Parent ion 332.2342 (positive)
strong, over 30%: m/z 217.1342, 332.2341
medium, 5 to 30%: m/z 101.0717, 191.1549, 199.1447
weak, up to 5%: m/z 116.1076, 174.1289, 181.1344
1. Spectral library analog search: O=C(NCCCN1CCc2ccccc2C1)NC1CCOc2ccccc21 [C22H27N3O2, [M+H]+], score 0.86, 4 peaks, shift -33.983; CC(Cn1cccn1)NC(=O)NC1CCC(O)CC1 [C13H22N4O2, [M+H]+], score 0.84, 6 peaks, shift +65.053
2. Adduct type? [M+H]+
3. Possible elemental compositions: C16H30FN3O3 (-0.6 ppm), C19H29N3O2 (+2.9 ppm), C14H27F2N7 (-8.1 ppm), C24H29N (-9.3 ppm); 13 CHNOPSFCl formulas within 10 ppm
4. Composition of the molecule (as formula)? C19H29N3O2
5. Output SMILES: C(O)C1(C(C)NC(=O)NCC(C)N2CCc3ccccc3C2)CC1
6. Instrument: Bruker timsTOF Pro 2
7. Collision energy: 20 eV
8. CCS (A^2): 185.2
